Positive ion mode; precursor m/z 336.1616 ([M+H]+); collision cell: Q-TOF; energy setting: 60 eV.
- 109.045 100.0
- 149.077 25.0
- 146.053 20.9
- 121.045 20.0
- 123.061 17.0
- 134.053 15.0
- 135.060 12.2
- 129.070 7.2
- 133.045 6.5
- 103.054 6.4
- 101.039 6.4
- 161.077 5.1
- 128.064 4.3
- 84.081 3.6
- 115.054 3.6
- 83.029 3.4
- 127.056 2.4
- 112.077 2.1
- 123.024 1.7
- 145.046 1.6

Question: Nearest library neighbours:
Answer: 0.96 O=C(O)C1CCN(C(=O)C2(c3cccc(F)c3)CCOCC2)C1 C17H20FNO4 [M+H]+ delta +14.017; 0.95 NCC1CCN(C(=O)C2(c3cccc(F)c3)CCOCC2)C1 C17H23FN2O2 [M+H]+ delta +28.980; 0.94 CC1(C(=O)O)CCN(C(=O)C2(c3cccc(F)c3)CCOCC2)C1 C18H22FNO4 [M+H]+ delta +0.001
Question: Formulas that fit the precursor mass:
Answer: C18H22FNO4 (+3.1 ppm), C16H19F2N5O (-4.3 ppm), C8H21ClF3N9 (-5.2 ppm), C19H23F2NS (+7.2 ppm); 39 CHNOPSFCl formulas within 10 ppm
Question: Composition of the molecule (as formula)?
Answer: C18H22FNO4
Question: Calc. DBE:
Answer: 8
Question: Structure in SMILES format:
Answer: O=C(O)C1CCCN(C(=O)C2(c3cccc(F)c3)CCOCC2)C1
